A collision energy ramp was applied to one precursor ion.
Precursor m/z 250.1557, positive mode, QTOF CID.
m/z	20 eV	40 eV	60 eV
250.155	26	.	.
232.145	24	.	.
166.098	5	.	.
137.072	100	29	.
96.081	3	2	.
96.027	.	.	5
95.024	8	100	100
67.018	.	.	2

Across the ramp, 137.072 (C7H9N2O+) is the base peak at the low end and 95.024 (C4H3N2O+) at the high end.
Question: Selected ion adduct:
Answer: [M+H]+
Question: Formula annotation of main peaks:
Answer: 232.145 C13H18N3O+; 137.072 C7H9N2O+; 95.024 C4H3N2O+
Question: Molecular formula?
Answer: C13H19N3O2
Question: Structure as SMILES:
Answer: CC(C)n1ccc(C(=O)N2CC(O)C3(CC3)C2)n1
